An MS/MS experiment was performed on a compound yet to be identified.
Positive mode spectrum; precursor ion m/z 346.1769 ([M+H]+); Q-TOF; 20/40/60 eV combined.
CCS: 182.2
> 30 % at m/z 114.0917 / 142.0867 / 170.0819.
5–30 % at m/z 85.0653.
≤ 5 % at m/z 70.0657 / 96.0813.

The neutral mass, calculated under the [M+H]+ assumption, is 346.1769 - 1.0073 = 345.1696 Da.
Mass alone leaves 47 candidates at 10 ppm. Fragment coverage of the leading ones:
C11H23N9O2S +0.2 ppm, 100%
C15H24FN3O5 -1.1 ppm, 100%
C18H23N3O4 +2.2 ppm, 100%
C16H28NO5P -2.6 ppm, 100%
Tied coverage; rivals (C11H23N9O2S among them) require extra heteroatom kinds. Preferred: C18H23N3O4, +2.2 ppm, RDBE 9.
Fragment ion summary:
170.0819 C8H12NO3+, loss of C10H12N2O
142.0867 C7H12NO2+, loss of C11H12N2O2
114.0917 C6H12NO+, loss of C12H12N2O3
85.0653 C5H9O+, loss of C13H15N3O3
70.0657 C4H8N+, loss of C14H16N2O4
Fragmentation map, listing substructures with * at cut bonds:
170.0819 *C(=O)CN1CCCCC(O)C1=O
142.0867 *CN1CCCCC(O)C1=O
85.0653 *CCCCC(*)O
On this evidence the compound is 2-(3-hydroxy-2-oxoazepan-1-yl)-N-[2-(2-oxo-2,3-dihydro-1H-indol-1-yl)ethyl]acetamide (C18H23N3O4), SMILES c1cccc2c1CC(=O)N2CCNC(=O)CN1CCCCC(O)C1=O.
Isomers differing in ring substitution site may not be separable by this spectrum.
